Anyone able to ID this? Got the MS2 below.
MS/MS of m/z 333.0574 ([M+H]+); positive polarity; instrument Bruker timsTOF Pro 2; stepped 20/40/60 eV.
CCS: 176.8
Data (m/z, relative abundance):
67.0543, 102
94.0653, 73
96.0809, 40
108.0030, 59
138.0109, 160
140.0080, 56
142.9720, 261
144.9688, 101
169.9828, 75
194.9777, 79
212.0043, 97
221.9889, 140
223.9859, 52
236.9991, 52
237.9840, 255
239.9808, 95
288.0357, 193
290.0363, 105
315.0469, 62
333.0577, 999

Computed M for [M+H]+: 333.0574 - 1.0073 = 332.0501
10 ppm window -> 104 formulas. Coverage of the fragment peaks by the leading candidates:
C10H10F2N6O3S -0.6 ppm, 74%
C15H13ClN4OS +0.8 ppm, 80%
C14H13N4O2PS +1.3 ppm, 80%
C11H14FN4O3PS -2.1 ppm, 75%
C12H14ClFN4O2S -2.6 ppm, 75%
Coverage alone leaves C15H13ClN4OS and C14H13N4O2PS tied. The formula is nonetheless C15H13ClN4OS (+0.8 ppm, RDBE 11).
Subformula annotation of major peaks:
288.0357 C14H11ClN3S+, loss of formamide (or NH3 + CO) (CH3NO)
237.9840 C9H5ClN3OS+, loss of C6H9N
221.9889 C9H5ClN3S+, loss of C6H9NO
212.0043 C8H7ClN3S+, loss of C7H7NO
194.9777 C8H4ClN2S+, loss of C7H10N2O
94.0653 C6H8N+, loss of C9H6ClN3OS
67.0543 C5H7+, loss of C10H7ClN4OS
So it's N#CC1(C(=O)Nc2nsc(-c3ccccc3Cl)n2)CCCC1, which fits C15H13ClN4OS.
